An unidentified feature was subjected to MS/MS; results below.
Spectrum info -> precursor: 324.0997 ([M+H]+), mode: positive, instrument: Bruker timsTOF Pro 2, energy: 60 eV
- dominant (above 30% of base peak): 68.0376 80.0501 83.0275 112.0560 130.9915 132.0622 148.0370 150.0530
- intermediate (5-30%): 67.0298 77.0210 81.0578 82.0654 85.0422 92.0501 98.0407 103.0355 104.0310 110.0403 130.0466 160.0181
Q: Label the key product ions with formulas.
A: 150.0530 C6H7F3N+; 148.0370 C6H5F3N+; 132.0622 C6H8F2N+; 130.9915 C3H3N2O2S+; 68.0376 C3H4N2+
Q: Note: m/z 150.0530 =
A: C6H7F3N+
Q: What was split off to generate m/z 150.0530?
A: C6H10N2O2S
Q: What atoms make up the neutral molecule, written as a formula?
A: C12H16F3N3O2S
Q: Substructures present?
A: sulfonamide; pyrazole; trifluoromethyl
Q: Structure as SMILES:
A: C1(C(F)(F)F)=CCN(S(=O)(=O)c2cnn(C(C)C)c2)CC1
